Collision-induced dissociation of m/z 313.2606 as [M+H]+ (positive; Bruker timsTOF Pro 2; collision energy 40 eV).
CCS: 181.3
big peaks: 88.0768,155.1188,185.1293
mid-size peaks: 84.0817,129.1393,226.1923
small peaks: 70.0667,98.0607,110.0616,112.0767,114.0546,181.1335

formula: C16H32N4O2
smiles: CN(C)CC1CCN(C(=O)NCC(C)(C)N2CCOCC2)C1
